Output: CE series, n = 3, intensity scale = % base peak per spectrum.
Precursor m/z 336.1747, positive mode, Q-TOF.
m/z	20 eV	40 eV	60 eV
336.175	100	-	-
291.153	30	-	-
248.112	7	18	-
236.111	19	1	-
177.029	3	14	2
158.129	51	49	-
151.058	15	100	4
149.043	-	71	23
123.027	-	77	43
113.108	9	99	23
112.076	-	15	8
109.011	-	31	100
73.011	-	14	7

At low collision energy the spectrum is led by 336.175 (C17H26N3O2S+); at high energy, 109.011 (C6H5S+) takes over.
Adduct	[M+H]+
Fragments	291.153 C16H23N2OS+; 248.112 C14H18NOS+; 236.111 C13H18NOS+; 158.129 C7H16N3O+; 151.058 C9H11S+; 149.043 C9H9S+; 123.027 C7H7S+; 113.108 C6H13N2+
Formula	C17H25N3O2S
Smiles	CCC(Sc1ccccc1)C(=O)N1CCCN(CC(N)=O)CC1
Name	2-{4-[2-(phenylsulfanyl)butanoyl]-1,4-diazepan-1-yl}acetamide
